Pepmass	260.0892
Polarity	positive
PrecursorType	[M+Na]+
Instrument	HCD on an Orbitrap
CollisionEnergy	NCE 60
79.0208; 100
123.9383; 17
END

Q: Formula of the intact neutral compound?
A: C12H15NO4
